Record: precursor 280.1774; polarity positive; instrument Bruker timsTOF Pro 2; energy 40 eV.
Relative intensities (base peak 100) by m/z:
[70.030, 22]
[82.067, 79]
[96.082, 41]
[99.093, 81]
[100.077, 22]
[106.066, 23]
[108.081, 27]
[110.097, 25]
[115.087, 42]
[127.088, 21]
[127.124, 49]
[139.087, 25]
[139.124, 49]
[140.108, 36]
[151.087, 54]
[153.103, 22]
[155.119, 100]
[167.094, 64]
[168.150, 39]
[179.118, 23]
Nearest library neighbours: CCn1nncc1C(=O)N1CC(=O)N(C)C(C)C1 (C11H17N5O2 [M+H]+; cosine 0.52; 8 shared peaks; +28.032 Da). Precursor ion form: [M+H]+. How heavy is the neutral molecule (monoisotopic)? 279.1695. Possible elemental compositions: C10H22FN5O3 (-1.9 ppm), C13H21N5O2 (+2.1 ppm), C12H26ClN3O2 (-4.4 ppm), C8H22ClN9 (+5.2 ppm), C12H25NO6 (+6.9 ppm); 8 CHNOPSFCl formulas within 10 ppm. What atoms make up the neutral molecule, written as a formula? C13H21N5O2. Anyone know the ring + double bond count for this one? 6. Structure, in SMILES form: CCC1C(=O)N(CC)CCN1C(=O)c1cnnn1CC.
